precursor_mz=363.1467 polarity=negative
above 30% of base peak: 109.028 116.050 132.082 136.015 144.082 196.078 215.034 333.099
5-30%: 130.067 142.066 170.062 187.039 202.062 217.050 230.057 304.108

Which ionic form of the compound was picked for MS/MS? [M-H]-. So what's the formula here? C20H20N4O3. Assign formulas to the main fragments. 333.099 C18H13N4O3-; 144.082 C10H10N-; 136.015 C5H2N3O2-. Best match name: N-(5-methoxypyrazin-2-yl)-3-[(2-methyl-2,3-dihydro-1H-indol-1-yl)methyl]furan-2-carboxamide. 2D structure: COc1cnc(NC(=O)c2occc2CN2c3ccccc3CC2C)cn1. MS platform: Bruker timsTOF Pro 2. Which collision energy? 40 eV. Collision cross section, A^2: 192.2.
